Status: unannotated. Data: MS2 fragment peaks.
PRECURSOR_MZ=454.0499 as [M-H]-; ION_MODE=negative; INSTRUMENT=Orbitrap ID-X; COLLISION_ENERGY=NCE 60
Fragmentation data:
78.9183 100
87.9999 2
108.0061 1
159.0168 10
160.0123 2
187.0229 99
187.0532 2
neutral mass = 455.0569
precursor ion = C18H16BrF3N5O-
fragments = 187.0229 C6H2F3N4-; 78.9183 Br-
diagnostic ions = 78.9183 = bromide
formula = C18H17BrF3N5O
rdbe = 11
groups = aniline nitrogen, benzene ring, trifluoromethyl, aryl bromide
smiles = FC(F)(F)c1nnc2ccc(NCC3(c4cccc(Br)c4)CCOCC3)nn12
